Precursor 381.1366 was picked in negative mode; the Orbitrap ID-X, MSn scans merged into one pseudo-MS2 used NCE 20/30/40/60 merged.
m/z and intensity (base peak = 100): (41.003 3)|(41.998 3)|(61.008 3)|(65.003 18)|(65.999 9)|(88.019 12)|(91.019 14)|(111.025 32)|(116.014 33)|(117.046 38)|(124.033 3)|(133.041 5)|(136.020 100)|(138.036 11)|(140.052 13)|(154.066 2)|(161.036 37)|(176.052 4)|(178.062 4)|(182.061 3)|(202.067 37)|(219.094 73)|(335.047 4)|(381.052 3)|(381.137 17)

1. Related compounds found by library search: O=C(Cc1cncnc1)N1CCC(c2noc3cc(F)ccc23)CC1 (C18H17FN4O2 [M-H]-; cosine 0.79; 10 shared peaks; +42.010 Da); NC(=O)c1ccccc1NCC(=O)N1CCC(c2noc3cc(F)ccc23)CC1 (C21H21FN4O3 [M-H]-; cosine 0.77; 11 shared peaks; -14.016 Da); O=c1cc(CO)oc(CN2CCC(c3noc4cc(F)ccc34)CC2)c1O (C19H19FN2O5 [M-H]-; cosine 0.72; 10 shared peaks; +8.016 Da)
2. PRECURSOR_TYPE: [M-H]-
3. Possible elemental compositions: C16H18N10S (+0.6 ppm), C20H19FN4O3 (-0.6 ppm), C17H26ClF3N2S (-4.9 ppm); 57 CHNOPSFCl formulas within 5 ppm
4. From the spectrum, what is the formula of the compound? C20H19FN4O3
5. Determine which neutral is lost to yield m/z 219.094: C8H6N2O2
6. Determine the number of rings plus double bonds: 13
7. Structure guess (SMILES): O=C(NCC(=O)N1CCC(c2noc3cc(F)ccc23)CC1)c1cccnc1
